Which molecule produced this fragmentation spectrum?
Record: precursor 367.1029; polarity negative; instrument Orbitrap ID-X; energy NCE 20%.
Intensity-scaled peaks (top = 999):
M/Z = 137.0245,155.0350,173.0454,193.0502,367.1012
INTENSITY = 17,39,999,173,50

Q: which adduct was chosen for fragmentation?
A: [M-H]-
Q: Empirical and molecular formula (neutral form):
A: C17H20O9
Q: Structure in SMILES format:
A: COc1cc(C=CC(=O)OC2C(O)CC(O)(C(=O)O)CC2O)ccc1O
Q: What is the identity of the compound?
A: 4-Feruloylquinic acid
